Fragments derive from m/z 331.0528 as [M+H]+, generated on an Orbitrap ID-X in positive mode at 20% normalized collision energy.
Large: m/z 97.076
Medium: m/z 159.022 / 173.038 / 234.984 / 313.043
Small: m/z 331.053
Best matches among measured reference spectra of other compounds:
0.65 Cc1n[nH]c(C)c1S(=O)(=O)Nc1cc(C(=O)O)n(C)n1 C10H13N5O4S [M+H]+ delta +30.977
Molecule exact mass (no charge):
330.0456
Which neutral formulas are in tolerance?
C11H14N4O4S2 (-0.4 ppm), C17H12FO4P (-0.6 ppm), C10H16ClFN2O5S (+0.8 ppm), C11H11F5N2O2S (-1.9 ppm), C12H7FN8OS (+2.3 ppm); 55 CHNOPSFCl formulas within 5 ppm
Provide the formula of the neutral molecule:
C11H14N4O4S2
Identify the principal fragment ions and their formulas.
313.043 C11H13N4O3S2+, 234.984 C6H7N2O4S2+, 173.038 C6H9N2O2S+, 159.022 C5H7N2O2S+, 97.076 C5H9N2+
Canonical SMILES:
Cc1n[nH]c(C)c1S(=O)(=O)NCCc1nc(C(=O)O)cs1
